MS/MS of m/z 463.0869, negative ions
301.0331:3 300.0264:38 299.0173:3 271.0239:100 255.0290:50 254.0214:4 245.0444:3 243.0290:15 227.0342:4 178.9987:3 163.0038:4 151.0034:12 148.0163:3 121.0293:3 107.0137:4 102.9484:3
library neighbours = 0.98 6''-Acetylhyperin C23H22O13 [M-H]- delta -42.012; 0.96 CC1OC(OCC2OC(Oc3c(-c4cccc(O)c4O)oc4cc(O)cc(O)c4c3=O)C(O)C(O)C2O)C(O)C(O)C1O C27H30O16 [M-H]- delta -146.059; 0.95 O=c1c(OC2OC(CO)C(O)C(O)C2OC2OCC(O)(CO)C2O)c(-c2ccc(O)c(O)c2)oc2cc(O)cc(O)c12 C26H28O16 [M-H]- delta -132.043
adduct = [M-H]-
formula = C21H20O12
class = Phenylpropanoids and polyketides > Flavonoids > Flavonoid glycosides
np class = Shikimates and Phenylpropanoids; Flavonoids
smiles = O=c1c(OC2OC(CO)C(O)C(O)C2O)c(-c2ccc(O)c(O)c2)oc2cc(O)cc(O)c12
reported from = Hypericum perforatum, Malus pumila, Malus domestica and others
instrument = Orbitrap ID-X
collision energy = 60% (normalized)
